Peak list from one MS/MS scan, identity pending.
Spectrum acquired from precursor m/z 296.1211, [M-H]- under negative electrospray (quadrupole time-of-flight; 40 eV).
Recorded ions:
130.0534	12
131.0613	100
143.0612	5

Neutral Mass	297.1277
Formula	C17H16FN3O
Rdbe	11
Smiles	Cc1ccc(C(=O)NCCc2nc3ccccc3[nH]2)cc1F
